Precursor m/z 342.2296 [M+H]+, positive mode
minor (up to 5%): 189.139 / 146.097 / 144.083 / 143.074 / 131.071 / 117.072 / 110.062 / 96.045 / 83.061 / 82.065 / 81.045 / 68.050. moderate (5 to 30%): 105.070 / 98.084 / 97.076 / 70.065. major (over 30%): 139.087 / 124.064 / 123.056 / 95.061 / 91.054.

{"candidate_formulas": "C19H27N5O (+2.2 ppm), C14H33FN3O3P (-6.0 ppm), C14H27F4N5 (+6.1 ppm), C18H31NO5 (+6.2 ppm); 17 CHNOPSFCl formulas within 10 ppm", "formula": "C19H27N5O", "precursor_ion": "C19H28N5O+", "smiles": "CN(Cc1cnn(C)c1)C(=O)CN1CCN(Cc2ccccc2)CC1", "instrument": "Bruker timsTOF Pro 2", "collision_energy": "60 eV", "ccs": "185.5"}
